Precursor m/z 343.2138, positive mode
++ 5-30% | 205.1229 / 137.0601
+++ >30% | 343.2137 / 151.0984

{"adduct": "[M+H]+", "neutral_mass": "342.2056", "formula": "C19H26N4O2", "smiles": "COc1ccc(CNc2nccc(N(C)C)n2)c(OC2CCCC2)c1", "name": "N2-{[2-(cyclopentyloxy)-4-methoxyphenyl]methyl}-N4,N4-dimethylpyrimidine-2,4-diamine", "instrument": "Bruker timsTOF Pro 2", "collision_energy": "20 eV", "ccs": "187.1"}
